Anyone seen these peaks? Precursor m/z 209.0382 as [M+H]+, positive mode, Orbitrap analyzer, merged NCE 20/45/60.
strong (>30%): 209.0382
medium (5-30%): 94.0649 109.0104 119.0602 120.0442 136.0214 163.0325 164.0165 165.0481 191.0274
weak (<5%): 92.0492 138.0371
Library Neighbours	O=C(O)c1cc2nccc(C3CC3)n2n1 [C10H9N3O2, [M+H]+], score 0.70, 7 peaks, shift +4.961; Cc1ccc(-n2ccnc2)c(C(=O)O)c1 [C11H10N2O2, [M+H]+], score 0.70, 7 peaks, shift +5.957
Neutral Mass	208.0306
Candidate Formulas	C7H2F2N6 (+0.1 ppm), C9H5F5 (-1.0 ppm), C9H8N2O2S (+1.3 ppm), C8H10ClFO3 (+3.2 ppm), C7H10FO4P (+4.1 ppm); 6 CHNOPSFCl formulas within 5 ppm
Formula	C9H8N2O2S
Smiles	Cc1ncsc1-c1c[nH]cc1C(=O)O
